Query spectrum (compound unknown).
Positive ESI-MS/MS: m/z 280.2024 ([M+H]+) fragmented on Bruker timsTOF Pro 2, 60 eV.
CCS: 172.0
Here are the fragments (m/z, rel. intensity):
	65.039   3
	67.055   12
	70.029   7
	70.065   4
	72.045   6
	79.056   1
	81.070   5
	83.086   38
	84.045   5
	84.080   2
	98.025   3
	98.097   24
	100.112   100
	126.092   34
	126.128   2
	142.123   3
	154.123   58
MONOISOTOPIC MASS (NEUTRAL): 279.1947
Report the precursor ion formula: C15H26N3O2+
Product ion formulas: 154.123 C9H16NO+; 126.092 C7H12NO+; 100.112 C6H14N+; 98.097 C6H12N+; 83.086 C6H11+
Peak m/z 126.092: C7H12NO+
Loss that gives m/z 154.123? C6H10N2O
What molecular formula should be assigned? C15H25N3O2
Rings/DBs: 5
What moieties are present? amide; urea; piperidine
Enter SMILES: CC1CCCCN1C(=O)CCNC(=O)NC1CC=CC1
